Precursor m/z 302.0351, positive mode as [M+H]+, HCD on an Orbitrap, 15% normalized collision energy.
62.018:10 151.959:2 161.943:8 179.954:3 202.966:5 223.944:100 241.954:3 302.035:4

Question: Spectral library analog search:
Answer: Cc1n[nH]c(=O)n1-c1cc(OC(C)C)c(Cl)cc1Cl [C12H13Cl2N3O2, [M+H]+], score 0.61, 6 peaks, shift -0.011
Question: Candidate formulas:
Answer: C13H13Cl2NO3 (+1.9 ppm), C10H12N3O4PS (-2.6 ppm), C10H9F2N5S2 (+3.6 ppm), C18H8NO2P (-4.8 ppm); 31 CHNOPSFCl formulas within 5 ppm
Question: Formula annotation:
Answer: C13H13Cl2NO3
Question: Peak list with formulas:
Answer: 223.944 C10H2Cl2O2+; 202.966 C8H5Cl2O2+
